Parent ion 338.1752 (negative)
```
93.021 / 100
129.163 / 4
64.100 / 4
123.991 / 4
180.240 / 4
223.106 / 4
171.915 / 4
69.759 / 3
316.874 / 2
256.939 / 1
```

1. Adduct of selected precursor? [M+Cl]-
2. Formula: C16H25N5O
3. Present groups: amide; nitrile
4. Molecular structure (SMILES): CCC(C)(C)C1CCC(NC(=O)Cn2cnc(C#N)n2)CC1
5. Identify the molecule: 2-(3-cyano-1H-1,2,4-triazol-1-yl)-N-[4-(2-methylbutan-2-yl)cyclohexyl]acetamide
6. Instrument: Bruker timsTOF Pro 2
7. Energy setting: 60 eV
8. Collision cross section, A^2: 182.8
